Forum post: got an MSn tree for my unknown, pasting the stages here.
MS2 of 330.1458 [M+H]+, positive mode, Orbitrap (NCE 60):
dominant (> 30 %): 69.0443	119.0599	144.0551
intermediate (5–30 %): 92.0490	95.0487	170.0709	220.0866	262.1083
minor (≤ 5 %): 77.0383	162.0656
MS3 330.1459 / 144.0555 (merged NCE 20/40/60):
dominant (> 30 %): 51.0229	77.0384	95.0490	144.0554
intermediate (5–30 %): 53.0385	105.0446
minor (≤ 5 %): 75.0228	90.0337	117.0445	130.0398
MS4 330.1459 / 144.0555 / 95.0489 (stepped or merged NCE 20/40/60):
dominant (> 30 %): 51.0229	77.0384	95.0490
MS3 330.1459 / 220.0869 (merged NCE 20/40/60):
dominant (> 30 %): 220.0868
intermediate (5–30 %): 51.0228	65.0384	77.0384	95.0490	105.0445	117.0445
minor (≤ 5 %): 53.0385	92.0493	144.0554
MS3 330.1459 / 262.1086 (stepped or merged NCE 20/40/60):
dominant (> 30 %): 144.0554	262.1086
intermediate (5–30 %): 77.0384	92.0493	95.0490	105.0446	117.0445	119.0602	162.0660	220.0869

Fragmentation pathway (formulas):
C18H16N7+, minus C3H4N2 gives C15H12N5+
From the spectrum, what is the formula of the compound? C18H15N7. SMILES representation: c1ccc(Nc2nc(Nc3ccccc3)nc(-n3cccn3)n2)cc1.
